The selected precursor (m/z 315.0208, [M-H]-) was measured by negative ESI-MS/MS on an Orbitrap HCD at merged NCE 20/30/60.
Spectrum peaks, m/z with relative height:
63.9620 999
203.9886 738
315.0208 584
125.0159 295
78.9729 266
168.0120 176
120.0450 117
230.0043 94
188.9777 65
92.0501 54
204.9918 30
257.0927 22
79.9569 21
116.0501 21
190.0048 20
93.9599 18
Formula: C12H13ClN2O4S
Smiles: C1(NS(=O)(=O)Cc2ccccc2Cl)CC(=O)N(C)C1=O
